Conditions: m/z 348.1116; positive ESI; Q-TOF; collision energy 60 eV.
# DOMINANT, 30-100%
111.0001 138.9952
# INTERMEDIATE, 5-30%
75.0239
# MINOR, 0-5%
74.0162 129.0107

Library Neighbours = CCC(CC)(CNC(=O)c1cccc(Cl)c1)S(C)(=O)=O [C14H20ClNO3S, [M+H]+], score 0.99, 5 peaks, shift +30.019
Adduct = [M+H]+
Formula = C17H18ClN3O3
Smiles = O=C(Cc1ccon1)N1CCCN(C(=O)c2ccc(Cl)cc2)CC1
